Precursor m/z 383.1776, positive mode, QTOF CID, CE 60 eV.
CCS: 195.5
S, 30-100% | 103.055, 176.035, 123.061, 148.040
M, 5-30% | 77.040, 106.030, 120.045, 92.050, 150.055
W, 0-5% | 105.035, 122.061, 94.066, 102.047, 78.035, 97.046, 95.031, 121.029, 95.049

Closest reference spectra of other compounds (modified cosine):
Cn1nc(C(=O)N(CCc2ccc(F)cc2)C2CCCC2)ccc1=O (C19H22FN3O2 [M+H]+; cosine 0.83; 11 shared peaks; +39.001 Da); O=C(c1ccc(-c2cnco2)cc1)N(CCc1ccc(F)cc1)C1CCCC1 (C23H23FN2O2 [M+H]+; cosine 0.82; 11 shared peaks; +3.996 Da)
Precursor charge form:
[M+H]+
What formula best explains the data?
C22H23FN2O3
Interpreted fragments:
176.035 C9H6NO3+, 123.061 C8H8F+, 92.050 C6H6N+
Top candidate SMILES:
O=C1COc2cc(C(=O)N(CCc3ccc(F)cc3)C3CCCC3)ccc2N1
